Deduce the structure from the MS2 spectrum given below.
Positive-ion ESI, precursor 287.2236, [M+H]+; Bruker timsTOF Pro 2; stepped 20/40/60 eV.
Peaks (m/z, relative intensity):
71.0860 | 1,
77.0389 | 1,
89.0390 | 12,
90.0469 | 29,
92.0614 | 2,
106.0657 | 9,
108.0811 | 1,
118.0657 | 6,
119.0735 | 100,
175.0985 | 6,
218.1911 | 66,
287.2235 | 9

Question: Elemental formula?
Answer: C17H26N4
Question: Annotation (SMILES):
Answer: CCC(CC)(CC)CNc1cccc(Cn2cncn2)c1
